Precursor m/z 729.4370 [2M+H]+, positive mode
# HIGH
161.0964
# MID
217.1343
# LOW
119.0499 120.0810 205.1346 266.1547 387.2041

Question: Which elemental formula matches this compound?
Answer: C23H28N2O2
Question: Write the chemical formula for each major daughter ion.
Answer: 266.1547 C18H20NO+, 217.1343 C13H17N2O+, 161.0964 C11H13O+
Question: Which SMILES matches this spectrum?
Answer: CC1(C)Cc2cccc(CNc3cccc(CN4CCCCC4=O)c3)c2O1
Question: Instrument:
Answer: Bruker timsTOF Pro 2
Question: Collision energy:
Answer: 60 eV
Question: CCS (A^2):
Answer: 258.2
